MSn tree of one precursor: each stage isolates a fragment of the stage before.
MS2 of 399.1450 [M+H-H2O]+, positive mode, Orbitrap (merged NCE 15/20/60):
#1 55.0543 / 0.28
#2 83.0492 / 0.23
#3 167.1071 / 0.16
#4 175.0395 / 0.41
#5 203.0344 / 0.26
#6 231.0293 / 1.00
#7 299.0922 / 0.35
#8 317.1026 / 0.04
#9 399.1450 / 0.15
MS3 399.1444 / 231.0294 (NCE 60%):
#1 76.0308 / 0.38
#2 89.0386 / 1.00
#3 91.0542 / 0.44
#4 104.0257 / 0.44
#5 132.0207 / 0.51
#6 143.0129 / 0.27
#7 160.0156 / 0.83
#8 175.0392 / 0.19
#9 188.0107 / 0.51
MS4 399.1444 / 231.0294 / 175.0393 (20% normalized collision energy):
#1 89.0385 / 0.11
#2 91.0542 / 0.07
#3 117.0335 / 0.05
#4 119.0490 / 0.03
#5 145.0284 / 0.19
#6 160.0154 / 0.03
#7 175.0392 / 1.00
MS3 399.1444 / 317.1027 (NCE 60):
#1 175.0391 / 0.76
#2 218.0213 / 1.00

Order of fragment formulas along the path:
C22H23O7+, minus C10H16O2 gives C12H7O5+, minus C2O2 gives C10H7O3+
C22H23O7+, minus C5H6O gives C17H17O6+
Empirical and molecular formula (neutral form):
C22H24O8
Canonical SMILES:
CC=C(C)C(=O)OC(COc1c2occc2c(OC)c2ccc(=O)oc12)C(C)(C)O
